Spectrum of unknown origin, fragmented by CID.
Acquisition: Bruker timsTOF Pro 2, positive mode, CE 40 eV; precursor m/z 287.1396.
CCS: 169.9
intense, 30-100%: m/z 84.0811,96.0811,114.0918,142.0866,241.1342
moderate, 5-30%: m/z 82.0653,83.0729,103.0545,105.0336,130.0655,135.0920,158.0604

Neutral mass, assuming [M+H]+: 287.1396 - 1.0073 = 286.1323 Da.
31 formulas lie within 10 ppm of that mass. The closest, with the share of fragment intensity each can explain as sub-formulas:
C7H20FN6O3P +1.6 ppm, 95%
C13H19FN2O4 -2.0 ppm, 81%
C16H18N2O3 +2.0 ppm, 100%
C10H19N6O2P +5.6 ppm, 83%
C9H15FN8O2 +7.4 ppm, 85%
Fragment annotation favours C16H18N2O3, with a +2.0 ppm error and RDBE of 9.
Annotated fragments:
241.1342 C15H17N2O+, loss of formic acid (or H2O + CO) (CH2O2)
158.0604 C10H8NO+, loss of C6H11NO2
142.0866 C7H12NO2+, loss of C9H7NO
114.0918 C6H12NO+, loss of C10H7NO2
105.0336 C7H5O+, loss of C9H14N2O2
96.0811 C6H10N+, loss of C10H9NO3
84.0811 C5H10N+, loss of C11H9NO3
83.0729 C5H9N+, loss of C11H10NO3
82.0653 C5H8N+, loss of C11H11NO3
Annotation: CC1(C(=O)O)CCCN1Cc1cc(-c2ccccc2)on1, C16H18N2O3
